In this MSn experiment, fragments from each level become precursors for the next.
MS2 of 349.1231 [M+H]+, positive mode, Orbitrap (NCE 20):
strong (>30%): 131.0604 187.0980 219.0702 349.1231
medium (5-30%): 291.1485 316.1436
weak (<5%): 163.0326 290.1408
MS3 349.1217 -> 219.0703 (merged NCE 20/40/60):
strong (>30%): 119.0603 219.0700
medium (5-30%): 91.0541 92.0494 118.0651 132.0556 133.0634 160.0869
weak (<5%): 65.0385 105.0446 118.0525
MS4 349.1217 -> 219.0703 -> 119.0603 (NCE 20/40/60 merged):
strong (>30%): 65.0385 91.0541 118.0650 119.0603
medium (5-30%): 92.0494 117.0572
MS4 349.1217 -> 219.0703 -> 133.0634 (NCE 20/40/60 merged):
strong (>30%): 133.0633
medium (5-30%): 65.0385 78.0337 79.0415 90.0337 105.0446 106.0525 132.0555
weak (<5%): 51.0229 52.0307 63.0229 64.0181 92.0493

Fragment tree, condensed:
C18H17N6S+ -(C8H6N2)-> C10H11N4S+ -(C3H4N2S)-> C7H7N2+
Deduce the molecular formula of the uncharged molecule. C18H16N6S
Any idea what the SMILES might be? CCn1c2ccccc2n2c(SCc3nc4ccccc4[nH]3)nnc12
